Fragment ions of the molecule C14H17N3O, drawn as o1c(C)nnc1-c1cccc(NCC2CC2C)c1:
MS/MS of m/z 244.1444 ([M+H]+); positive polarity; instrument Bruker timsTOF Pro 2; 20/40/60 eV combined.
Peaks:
m/e: 69.070; 91.054; 92.050; 118.053; 118.065; 119.073; 120.044; 130.066; 133.077; 160.112; 176.082; 188.082; 188.106; 202.098; 244.145
RA: 76; 38; 134; 96; 57; 54; 92; 52; 64; 70; 501; 377; 69; 163; 1000
assignment: C5H9+; C7H7+; C6H6N+; C7H6N2+; C8H8N+; C8H9N+; -; C9H8N+; C8H9N2+; C11H14N+; C9H10N3O+; C10H10N3O+; -; C11H12N3O+; C14H18N3O+
